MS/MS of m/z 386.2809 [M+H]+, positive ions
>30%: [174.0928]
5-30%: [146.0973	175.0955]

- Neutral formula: C23H35N3O2
- Elemental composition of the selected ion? C23H36N3O2+
- Product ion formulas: 174.0928 C11H12NO+, 146.0973 C10H12N+
- Any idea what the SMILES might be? CN1C(=O)CCc2cc(CN3CCC(CCCN4CCOCC4)CC3)ccc21
- Proper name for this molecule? 1-methyl-6-({4-[3-(morpholin-4-yl)propyl]piperidin-1-yl}methyl)-1,2,3,4-tetrahydroquinolin-2-one
- Instrument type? Bruker timsTOF Pro 2
- Energy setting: 40 eV
- Collision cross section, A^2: 206.1
